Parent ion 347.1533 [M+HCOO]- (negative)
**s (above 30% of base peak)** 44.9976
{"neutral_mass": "302.1543", "formula": "C16H19FN4O", "groups": "amide; benzene ring; aryl fluoride", "smiles": "C1(Cn2ccnn2)CN(C(=O)CCc2ccc(F)c(C)c2)C1", "instrument": "Orbitrap ID-X", "collision_energy": "NCE 20"}
